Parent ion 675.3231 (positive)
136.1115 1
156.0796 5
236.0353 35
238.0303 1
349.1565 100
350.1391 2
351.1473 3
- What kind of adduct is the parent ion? [2M+Na]+
- Give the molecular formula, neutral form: C16H26N2O3S
- SMILES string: CC1CC(C)CN(S(=O)(=O)NCC(O)Cc2ccccc2)C1
- MS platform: Bruker timsTOF Pro 2
- Which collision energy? 60 eV
- Collision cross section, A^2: 259.0
